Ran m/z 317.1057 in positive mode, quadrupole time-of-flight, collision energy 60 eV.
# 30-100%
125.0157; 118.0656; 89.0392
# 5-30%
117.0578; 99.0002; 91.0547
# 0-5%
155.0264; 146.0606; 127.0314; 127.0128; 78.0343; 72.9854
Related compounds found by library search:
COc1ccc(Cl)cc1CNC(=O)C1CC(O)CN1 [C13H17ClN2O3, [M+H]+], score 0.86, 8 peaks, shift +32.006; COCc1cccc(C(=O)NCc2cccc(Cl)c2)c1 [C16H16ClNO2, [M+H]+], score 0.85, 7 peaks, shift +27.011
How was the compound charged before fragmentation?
[M+H]+
What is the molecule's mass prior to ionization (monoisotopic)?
316.0979
MolecularFormula:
C17H17ClN2O2
Product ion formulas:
125.0157 C7H6Cl+, 118.0656 C8H8N+, 117.0578 C8H7N+, 91.0547 C7H7+, 89.0392 C7H5+
Structurally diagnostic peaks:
125.0157 = chlorobenzyl; 91.0547 = benzyl/tropylium
Sum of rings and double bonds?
10
Structure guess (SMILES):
COc1c(Cl)cccc1CNC(=O)C1CCc2cccnc21
